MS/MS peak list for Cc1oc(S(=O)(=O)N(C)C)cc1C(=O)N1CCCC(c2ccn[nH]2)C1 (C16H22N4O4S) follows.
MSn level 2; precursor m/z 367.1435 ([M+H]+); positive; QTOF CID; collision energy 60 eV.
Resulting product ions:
intense (30-100%):
82.0661, 96.0814, 124.0765
moderate (5-30%):
81.0453, 81.0586, 92.0175, 108.0115, 109.0291, 109.0539, 133.0770, 161.0728, 216.0338
faint (0-5%):
108.0225, 120.0680, 135.0939, 148.0895, 150.1029, 152.1184, 216.0558
CCS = 190.6
